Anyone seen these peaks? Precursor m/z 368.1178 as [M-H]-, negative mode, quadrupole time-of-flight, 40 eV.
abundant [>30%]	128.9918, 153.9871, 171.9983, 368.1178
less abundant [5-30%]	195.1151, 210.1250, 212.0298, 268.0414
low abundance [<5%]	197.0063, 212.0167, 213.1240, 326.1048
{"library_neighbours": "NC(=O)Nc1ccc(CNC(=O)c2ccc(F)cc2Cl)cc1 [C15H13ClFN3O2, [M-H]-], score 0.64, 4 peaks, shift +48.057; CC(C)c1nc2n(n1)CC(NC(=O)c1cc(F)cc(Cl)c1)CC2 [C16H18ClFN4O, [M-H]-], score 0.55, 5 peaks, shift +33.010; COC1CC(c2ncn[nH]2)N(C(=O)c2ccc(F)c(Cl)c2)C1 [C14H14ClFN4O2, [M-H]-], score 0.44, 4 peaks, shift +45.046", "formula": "C17H21ClFN3O3", "fragments": "326.1048 C15H18ClFN3O2-; 212.0298 C10H8ClFNO-; 210.1250 C10H16N3O2-; 171.9983 C7H4ClFNO-; 153.9871 C7H2ClFN-; 128.9918 C6H3ClF-", "smiles": "O1CCN(CCN2CC(NC(=O)c3cc(F)cc(Cl)c3)CC2=O)CC1"}
